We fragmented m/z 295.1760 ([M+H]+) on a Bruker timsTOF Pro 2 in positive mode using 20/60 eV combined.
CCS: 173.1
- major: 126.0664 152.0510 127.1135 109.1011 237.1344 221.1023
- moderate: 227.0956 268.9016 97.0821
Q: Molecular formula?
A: C14H22N4O3
Q: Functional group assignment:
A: methoxy; urea; pyrimidine
Q: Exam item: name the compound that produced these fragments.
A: 1-(5-methoxypyrimidin-4-yl)-3-(2,2,5,5-tetramethyloxolan-3-yl)urea
Q: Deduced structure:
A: COc1cncnc1NC(=O)NC1CC(C)(C)OC1(C)C
